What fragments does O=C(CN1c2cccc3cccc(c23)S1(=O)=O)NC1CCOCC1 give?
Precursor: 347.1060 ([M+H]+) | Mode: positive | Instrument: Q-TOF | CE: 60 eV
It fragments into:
77.0392   20, 126.0470   24, 127.0551   999, 154.0660   293, 172.0221   41
173.0295   128, 218.0273   51
CCS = 176.3
